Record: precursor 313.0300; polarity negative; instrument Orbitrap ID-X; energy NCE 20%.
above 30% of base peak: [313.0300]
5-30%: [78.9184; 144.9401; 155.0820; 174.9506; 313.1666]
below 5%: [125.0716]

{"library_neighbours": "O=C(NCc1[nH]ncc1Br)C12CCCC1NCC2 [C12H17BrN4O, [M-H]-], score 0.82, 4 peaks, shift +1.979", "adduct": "[M-H]-", "formula": "C11H15BrN4O2", "smiles": "O=C(NCc1[nH]ncc1Br)C12CNCC1COC2"}
